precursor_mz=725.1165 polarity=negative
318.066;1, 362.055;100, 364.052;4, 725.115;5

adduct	[2M-H]-
formula	C16H14ClN3O5
fragments	362.055 C16H13ClN3O5-
name	5-({[4-chloro-3-(2-oxoimidazolidin-1-yl)phenyl]formamido}methyl)furan-2-carboxylic acid
smiles	O=C(NCc1ccc(C(=O)O)o1)c1ccc(Cl)c(N2CCNC2=O)c1
instrument	Bruker timsTOF Pro 2
collision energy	20 eV
ccs	247.7
